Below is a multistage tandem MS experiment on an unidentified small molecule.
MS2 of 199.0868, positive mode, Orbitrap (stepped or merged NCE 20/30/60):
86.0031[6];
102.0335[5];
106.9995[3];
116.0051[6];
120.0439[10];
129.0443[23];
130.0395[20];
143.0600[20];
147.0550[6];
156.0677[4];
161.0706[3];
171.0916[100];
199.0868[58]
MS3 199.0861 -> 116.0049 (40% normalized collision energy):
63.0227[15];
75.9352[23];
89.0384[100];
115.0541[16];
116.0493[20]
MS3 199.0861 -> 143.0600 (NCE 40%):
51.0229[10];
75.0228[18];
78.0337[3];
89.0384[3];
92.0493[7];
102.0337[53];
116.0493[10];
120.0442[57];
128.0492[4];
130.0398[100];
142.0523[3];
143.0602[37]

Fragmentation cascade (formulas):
C12H11N2O+ -(C3H4O)-> C9H7N2+
Q: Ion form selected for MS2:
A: [M+H-H2O]+
Q: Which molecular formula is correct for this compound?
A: C12H12N2O2
Q: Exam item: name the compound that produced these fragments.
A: 2-methyl-3-(quinoxalin-2-yl)propanoic acid
Q: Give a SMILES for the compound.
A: CC(Cc1cnc2ccccc2n1)C(=O)O
